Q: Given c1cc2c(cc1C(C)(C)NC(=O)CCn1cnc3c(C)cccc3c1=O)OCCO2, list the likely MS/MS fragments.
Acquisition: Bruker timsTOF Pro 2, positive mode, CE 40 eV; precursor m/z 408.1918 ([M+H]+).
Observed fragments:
strong (>30%): 177.0918
medium (5-30%): 232.1093 215.0826 161.0719 149.0607
Collision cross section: 190.4
